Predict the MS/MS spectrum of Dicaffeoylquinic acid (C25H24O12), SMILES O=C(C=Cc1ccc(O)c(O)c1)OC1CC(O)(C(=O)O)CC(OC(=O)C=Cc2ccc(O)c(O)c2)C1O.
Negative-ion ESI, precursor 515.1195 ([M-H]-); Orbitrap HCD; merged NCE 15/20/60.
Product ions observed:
353.086:1.00 [C16H17O9-] 191.056:0.54 [C7H11O6-] 135.045:0.43 [C8H7O2-] 179.035:0.18 [C9H7O4-] 515.118:0.11 [C25H23O12-] 161.024:0.04 [C9H5O3-] 85.029:0.03 [C4H5O2-] 173.046:0.02 [C7H9O5-]
